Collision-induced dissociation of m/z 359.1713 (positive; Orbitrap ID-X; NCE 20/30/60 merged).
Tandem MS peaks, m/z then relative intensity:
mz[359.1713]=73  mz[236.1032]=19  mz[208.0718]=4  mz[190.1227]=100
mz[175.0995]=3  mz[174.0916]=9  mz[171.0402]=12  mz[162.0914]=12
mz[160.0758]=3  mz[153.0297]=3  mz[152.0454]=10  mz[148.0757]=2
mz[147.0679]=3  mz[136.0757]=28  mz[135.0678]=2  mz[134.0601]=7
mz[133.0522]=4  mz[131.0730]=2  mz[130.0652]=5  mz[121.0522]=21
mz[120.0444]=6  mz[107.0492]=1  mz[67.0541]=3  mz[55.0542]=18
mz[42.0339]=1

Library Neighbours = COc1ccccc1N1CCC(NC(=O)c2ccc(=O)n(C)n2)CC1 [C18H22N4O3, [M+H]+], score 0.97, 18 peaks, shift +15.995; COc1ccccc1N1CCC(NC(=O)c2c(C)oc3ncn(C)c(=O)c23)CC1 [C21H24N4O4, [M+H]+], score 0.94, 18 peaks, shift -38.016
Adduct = [M+H]+
Neutral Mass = 358.1641
Formula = C18H22N4O4
Groups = amide, methoxy, aniline nitrogen, benzene ring, piperidine, pyrimidine
Smiles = C1CC(NC(=O)c2cn(C)c(=O)[nH]c2=O)CCN1c1ccccc1OC
